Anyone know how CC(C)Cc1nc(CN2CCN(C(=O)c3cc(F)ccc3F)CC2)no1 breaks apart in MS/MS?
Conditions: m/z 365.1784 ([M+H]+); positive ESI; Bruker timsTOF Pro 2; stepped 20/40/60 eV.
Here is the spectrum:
strong (>30%): 141.015 [C7H3F2O+] 239.100 [C12H13F2N2O+]
medium (5-30%): 184.058 [C9H8F2NO+] 210.073 [C11H10F2NO+] 113.020 [C6H3F2+] 365.179 [C18H23F2N4O2+]
weak (<5%): 98.084 [C5H10N2+] 281.121 [C13H15F2N4O+]
